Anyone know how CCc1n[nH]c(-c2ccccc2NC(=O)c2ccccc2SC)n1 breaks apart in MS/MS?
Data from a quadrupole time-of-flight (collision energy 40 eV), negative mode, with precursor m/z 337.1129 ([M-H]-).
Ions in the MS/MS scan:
Product m/z	123.027	156.032	157.077	158.062	172.074	185.080	186.091	198.054	201.114	213.078	278.076	289.109	304.080	319.101	321.080	337.113
rel. int.	0.05	0.18	0.06	0.06	0.06	0.19	0.57	0.08	0.17	1.00	0.08	0.14	0.05	0.08	0.09	0.10
label	C7H7S-	-	C10H9N2-	-	-	-	-	C10H6N4O-	-	C11H9N4O-	-	C17H13N4O-	C17H12N4S-	C18H15N4S-	C17H13N4OS-	C18H17N4OS-
Ion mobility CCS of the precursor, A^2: 182.8
